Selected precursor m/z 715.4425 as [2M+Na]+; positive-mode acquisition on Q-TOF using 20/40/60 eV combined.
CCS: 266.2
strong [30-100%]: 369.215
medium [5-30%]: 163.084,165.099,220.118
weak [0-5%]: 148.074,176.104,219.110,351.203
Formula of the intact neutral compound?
C20H30N2O3
Structure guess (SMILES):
Cc1ccc(C(C)C)c(OC(C)C(=O)N2CCC(C)CC2C(N)=O)c1
Identify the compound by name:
4-methyl-1-{2-[5-methyl-2-(propan-2-yl)phenoxy]propanoyl}piperidine-2-carboxamide
